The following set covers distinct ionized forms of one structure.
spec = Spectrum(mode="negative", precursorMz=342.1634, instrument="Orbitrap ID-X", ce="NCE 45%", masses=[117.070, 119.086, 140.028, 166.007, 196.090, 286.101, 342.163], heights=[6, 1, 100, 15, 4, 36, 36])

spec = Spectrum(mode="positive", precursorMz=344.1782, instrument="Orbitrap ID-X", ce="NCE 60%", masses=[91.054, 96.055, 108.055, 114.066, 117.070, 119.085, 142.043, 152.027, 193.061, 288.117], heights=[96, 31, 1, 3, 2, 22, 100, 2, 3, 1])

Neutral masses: 343.1707 from 342.1634 as [M-H]-, 343.1709 from 344.1782 as [M+H]+.
- Anyone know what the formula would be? C19H25N3OS
- Fragment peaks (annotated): from the [M-H]- precursor, 286.101 C15H16N3OS-, 196.090 C9H14N3S-, 166.007 C6H4N3OS-, 140.028 C5H6N3S-, 117.070 C9H9-
- SMILES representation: CCC(C(=O)Nc1c2c(nn1C(C)(C)C)CSC2)c1ccccc1
